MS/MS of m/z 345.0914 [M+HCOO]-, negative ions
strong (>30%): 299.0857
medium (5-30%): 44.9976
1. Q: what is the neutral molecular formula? C16H16N2O2S
2. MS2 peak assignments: 299.0857 C16H15N2O2S-
3. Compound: 1-ETHYL-2-OXO-N-[(THIOPHEN-2-YL)METHYL]-2,3-DIHYDRO-1H-INDOLE-5-CARBOXAMIDE
4. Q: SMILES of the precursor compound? CCN1C(=O)Cc2cc(C(=O)NCc3cccs3)ccc21
5. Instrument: Orbitrap ID-X
6. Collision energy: NCE 15
